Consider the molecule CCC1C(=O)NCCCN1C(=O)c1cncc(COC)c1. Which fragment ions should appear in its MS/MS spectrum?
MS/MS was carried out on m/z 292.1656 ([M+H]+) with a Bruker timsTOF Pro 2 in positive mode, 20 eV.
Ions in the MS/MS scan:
• 120.045 → 6
• 150.056 → 44
• 193.098 → 9
• 207.114 → 100
• 232.145 → 25
• 260.140 → 8
• 264.171 → 92
• 292.166 → 99
CCS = 169.9
